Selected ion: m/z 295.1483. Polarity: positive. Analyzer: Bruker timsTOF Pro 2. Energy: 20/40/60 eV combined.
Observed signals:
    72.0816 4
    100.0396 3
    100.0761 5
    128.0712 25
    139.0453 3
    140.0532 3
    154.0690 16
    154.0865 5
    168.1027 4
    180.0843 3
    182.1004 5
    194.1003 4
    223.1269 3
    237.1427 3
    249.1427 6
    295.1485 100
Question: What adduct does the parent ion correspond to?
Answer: [M+H]+
Question: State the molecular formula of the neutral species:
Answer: C15H22N2O2S
Question: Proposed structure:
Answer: CC(C)c1csc(C2CCCN(C3CCOC3=O)C2)n1
Question: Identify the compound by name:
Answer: 3-{3-[4-(propan-2-yl)-1,3-thiazol-2-yl]piperidin-1-yl}oxolan-2-one
